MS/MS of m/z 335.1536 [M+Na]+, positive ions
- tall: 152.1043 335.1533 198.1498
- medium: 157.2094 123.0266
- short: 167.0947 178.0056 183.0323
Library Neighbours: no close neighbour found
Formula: C16H22F2N2O2
Rdbe: 6
Smiles: CCOC1CCN(C(=O)NCCc2ccc(F)cc2F)CC1
Name: N-[2-(2,4-difluorophenyl)ethyl]-4-ethoxypiperidine-1-carboxamide
Instrument: Bruker timsTOF Pro 2
Collision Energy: 20 eV
Ccs: 202.9
